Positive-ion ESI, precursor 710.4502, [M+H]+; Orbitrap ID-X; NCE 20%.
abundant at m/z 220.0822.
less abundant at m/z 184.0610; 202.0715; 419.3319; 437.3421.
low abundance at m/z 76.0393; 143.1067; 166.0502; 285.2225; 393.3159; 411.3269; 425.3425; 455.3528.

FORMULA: C38H63NO11
NAME: Fasciculic acid C
SMILES: CC(O)(CC(=O)NCC(=O)O)CC(=O)OC1C(O)CC2(C)C3=C(CCC2C1(C)C)C1(C)CCC(C(CO)CCC(O)C(C)(C)O)C1(C)C(O)C3
REPORTED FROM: Hypholoma fasciculare
